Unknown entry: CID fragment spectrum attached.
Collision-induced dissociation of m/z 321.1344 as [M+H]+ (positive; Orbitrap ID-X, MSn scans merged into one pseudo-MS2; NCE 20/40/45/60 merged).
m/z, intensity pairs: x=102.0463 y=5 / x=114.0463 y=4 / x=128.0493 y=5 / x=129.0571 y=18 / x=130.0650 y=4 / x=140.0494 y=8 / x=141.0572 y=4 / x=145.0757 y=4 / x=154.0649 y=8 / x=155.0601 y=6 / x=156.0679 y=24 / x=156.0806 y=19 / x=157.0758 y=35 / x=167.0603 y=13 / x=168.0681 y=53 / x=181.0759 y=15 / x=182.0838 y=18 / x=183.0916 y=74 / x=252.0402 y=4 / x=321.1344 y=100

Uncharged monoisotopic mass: 320.1273. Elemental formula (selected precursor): C18H17N4O2+. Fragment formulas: 183.0916 C12H11N2+, 168.0681 C11H8N2+, 157.0758 C10H9N2+, 156.0806 C11H10N+, 156.0679 C10H8N2+. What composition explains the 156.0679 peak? C10H8N2+. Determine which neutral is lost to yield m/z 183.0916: C6H6N2O2. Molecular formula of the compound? C18H16N4O2. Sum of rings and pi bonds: 13. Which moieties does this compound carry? amide, benzene ring, pyridine. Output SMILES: NC(=O)c1cc(OC2CN(c3ccnc4ccccc34)C2)ccn1. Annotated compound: 4-{[1-(quinolin-4-yl)azetidin-3-yl]oxy}pyridine-2-carboxamide.
